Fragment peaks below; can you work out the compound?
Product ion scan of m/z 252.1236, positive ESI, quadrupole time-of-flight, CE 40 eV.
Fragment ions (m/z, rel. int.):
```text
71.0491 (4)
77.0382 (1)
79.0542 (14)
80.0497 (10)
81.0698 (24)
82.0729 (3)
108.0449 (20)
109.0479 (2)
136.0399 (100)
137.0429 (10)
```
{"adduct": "[M+H]+", "formula": "C13H17NO4", "groups": "ester; pyridine", "smiles": "Cc1ccc(C(=O)OCCC2CCCO2)c(=O)[nH]1"}
